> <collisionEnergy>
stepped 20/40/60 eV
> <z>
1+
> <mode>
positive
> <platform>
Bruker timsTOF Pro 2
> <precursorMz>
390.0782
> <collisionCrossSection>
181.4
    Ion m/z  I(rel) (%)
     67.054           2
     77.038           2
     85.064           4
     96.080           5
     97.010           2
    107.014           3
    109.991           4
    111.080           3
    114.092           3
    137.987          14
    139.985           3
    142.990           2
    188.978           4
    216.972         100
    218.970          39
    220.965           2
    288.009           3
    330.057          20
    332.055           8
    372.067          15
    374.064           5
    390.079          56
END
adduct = [M+H]+
neutral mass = 389.0700
precursor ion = C16H21ClNO6S+
formula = C16H20ClNO6S
groups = carboxylic acid, amide, benzene ring, aryl chloride
smiles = CS(=O)(=O)c1ccc(Cl)c(C(=O)N(CCC(=O)O)CC2CCCO2)c1
